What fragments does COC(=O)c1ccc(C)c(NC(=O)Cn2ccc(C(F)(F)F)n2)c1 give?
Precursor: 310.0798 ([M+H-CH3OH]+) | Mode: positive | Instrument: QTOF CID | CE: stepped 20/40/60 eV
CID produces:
**High (above 30% of base peak)** 310.080
**Mid (5-30%)** 149.033, 118.066, 117.058, 91.055, 146.061, 282.085, 131.042
**Low (below 5%)** 129.026, 104.031, 101.020, 138.073, 104.050, 156.044, 136.056, 119.050, 116.050, 77.038, 99.036, 79.029
